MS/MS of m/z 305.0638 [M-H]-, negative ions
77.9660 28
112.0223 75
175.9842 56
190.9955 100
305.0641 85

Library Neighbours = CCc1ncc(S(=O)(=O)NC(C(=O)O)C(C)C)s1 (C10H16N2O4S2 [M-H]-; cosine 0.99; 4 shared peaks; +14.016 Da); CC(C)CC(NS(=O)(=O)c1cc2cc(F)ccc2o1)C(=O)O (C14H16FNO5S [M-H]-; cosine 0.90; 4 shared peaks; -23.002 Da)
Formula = C11H18N2O4S2
Name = (2S)-2-(2-ethyl-1,3-thiazole-5-sulfonamido)-4-methylpentanoic acid
Smiles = C(CC(C)C)(NS(=O)(=O)c1cnc(CC)s1)C(=O)O
Instrument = Bruker timsTOF Pro 2
Collision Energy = stepped 20/40/60 eV
Ccs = 166.8
